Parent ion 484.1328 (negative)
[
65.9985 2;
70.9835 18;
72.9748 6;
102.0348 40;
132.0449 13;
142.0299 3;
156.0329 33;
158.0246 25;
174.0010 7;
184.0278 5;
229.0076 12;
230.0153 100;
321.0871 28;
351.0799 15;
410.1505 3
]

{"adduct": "[M-H]-", "candidate_formulas": "C29H24ClNO4 (+1.4 ppm), C27H23N3O4S (-1.8 ppm), C14H31NO15S (-2.8 ppm); 180 CHNOPSFCl formulas within 5 ppm", "formula": "C27H23N3O4S", "fragments": "351.0799 C19H15N2O3S-, 230.0153 C11H6N2O2S-, 229.0076 C11H5N2O2S-, 132.0449 C8H6NO-, 70.9835 C2HNS-", "smiles": "COc1cccc(Cn2c(SCC(=O)NCc3ccccc3)nc3c(oc4ccccc43)c2=O)c1", "instrument": "Orbitrap ID-X, MSn scans merged into one pseudo-MS2", "collision_energy": "NCE 20/30/40/60 merged"}
